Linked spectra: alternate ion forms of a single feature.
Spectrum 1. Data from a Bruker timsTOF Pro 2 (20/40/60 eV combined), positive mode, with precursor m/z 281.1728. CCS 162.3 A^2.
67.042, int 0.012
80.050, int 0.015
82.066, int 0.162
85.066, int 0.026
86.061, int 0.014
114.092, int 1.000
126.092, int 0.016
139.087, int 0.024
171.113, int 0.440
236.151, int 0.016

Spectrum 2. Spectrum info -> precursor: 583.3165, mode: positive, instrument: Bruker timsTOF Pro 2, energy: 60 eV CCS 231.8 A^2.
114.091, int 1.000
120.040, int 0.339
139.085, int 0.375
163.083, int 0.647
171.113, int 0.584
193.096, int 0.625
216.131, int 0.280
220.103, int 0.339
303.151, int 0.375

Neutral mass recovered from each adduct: 280.1655 from 281.1728 as [M+H]+, 280.1636 from 583.3165 as [2M+Na]+.
Which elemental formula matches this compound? C12H20N6O2
Formula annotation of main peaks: from the [2M+Na]+ precursor, 193.096 C8H14N2NaO2+, 171.113 C8H15N2O2+, 139.085 C5H12N2NaO+, 114.091 C6H12NO+
Annotation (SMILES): C1CC1n1nnnc1CN1CCCC1(COC)C(N)=O
